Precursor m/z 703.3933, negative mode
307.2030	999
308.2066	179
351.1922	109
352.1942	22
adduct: [2M-H]-
formula: C18H28N2O5
smiles: NC(=O)C1CCOC1C1CCN(C(=O)C(C(=O)O)C2CCCC2)CC1
instrument: Bruker timsTOF Pro 2
collision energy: 40 eV
ccs: 258.1
